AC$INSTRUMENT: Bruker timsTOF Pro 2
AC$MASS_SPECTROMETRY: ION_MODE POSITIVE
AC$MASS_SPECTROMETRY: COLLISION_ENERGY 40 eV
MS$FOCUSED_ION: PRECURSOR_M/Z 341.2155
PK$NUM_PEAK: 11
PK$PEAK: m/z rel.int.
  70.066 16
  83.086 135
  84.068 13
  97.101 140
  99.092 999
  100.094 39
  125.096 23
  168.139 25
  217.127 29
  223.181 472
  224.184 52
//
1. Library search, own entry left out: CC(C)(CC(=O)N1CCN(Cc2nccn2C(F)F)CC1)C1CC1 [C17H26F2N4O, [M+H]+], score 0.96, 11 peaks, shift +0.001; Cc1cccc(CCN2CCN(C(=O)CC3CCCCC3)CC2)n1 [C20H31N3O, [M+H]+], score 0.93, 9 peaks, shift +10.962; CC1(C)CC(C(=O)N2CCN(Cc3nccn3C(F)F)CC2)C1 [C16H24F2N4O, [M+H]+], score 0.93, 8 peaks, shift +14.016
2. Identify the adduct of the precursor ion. [M+H]+
3. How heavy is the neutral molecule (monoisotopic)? 340.2075
4. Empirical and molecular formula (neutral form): C17H26F2N4O
5. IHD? 6
6. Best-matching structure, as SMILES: C1CCC(C)(CC(=O)N2CCN(Cc3nccn3C(F)F)CC2)C1
7. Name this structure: 1-(4-{[1-(difluoromethyl)-1H-imidazol-2-yl]methyl}piperazin-1-yl)-2-(1-methylcyclopentyl)ethan-1-one
